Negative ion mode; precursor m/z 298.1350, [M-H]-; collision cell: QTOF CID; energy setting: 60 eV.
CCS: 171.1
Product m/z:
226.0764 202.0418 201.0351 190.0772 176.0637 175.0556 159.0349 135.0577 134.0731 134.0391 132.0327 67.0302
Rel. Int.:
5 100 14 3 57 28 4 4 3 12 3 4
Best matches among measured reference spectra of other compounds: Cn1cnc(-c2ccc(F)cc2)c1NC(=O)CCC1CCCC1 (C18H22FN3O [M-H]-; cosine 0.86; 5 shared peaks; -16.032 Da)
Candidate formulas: C17H18FN3O (-3.7 ppm), C9H20ClF2N7 (-4.7 ppm), C14H22ClN3O2 (+7.4 ppm), C15H23FNO2P (-9.3 ppm); 26 CHNOPSFCl formulas within 10 ppm
What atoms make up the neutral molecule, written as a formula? C17H18FN3O
Write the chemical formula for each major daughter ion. 226.0764 C13H9FN3-, 202.0418 C10H5FN3O-, 190.0772 C10H9FN3-, 176.0637 C9H7FN3-, 159.0349 C9H4FN2-, 135.0577 C7H7N2O-
Interpret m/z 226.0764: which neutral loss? C4H8O
Which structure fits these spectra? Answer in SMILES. Fc1ccc(-c2ncn(C)c2NC(=O)C2CC=CCC2)cc1
Identify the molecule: N-[4-(4-fluorophenyl)-1-methyl-1H-imidazol-5-yl]cyclohex-3-ene-1-carboxamide
